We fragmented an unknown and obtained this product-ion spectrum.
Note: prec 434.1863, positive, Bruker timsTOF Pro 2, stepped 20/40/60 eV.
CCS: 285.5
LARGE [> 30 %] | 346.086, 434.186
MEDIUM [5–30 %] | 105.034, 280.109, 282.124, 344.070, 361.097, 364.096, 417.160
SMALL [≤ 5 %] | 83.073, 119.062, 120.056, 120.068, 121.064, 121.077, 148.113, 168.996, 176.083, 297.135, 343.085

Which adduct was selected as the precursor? [M+H]+. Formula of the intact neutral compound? C20H27N5O4S. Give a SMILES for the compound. CCN(CC)C(=O)c1ccc(S(=O)(=O)N2CCCC(c3cc(C(N)=O)[nH]n3)C2)cc1. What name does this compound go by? 3-{1-[4-(diethylcarbamoyl)benzenesulfonyl]piperidin-3-yl}-1H-pyrazole-5-carboxamide.
